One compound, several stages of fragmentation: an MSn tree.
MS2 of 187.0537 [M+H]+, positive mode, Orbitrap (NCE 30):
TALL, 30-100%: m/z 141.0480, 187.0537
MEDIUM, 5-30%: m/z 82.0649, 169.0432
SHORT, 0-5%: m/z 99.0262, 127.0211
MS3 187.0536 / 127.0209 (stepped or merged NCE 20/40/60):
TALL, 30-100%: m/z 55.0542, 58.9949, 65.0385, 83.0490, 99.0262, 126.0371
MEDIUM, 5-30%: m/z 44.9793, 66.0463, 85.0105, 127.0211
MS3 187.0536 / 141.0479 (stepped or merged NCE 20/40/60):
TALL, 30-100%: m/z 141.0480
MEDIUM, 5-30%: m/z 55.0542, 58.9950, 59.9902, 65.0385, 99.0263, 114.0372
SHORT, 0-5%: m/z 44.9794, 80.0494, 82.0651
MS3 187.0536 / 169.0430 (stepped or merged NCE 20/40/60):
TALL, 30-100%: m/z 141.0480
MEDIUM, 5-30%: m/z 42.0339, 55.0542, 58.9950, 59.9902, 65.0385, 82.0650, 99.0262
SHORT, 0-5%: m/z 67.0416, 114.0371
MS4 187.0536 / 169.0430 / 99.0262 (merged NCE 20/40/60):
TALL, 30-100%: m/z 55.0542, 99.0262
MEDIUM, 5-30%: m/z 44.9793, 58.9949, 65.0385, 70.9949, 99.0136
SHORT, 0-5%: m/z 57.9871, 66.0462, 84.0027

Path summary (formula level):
C7H11N2O2S+, minus CH4N2O gives C6H7OS+
C7H11N2O2S+, minus CH2O2 gives C6H9N2S+
C7H11N2O2S+, minus H2O gives C7H9N2OS+
- Which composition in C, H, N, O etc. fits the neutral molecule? C7H10N2O2S
- Can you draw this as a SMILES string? CC(C)c1sc(N)nc1C(=O)O
